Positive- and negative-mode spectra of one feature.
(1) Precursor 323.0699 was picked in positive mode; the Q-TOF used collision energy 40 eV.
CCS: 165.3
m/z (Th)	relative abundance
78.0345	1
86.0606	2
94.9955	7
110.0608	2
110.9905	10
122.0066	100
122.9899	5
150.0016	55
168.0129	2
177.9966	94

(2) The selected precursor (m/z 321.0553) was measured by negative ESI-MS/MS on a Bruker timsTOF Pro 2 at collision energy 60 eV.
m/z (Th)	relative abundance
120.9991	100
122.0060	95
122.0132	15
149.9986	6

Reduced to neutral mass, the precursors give 322.0626 from 323.0699 as [M+H]+, 322.0626 from 321.0553 as [M-H]-.
{"formula": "C14H14N2O5S", "fragments": "from the [M-H]- precursor, 122.0132 C5H2N2O2-, 122.0060 C6H4NS-, 120.9991 C6H3NS-", "smiles": "O=C(O)CC1CN(C(=O)c2ncoc2-c2cccs2)CCO1", "name": "2-{4-[5-(thiophen-2-yl)-1,3-oxazole-4-carbonyl]morpholin-2-yl}acetic acid"}
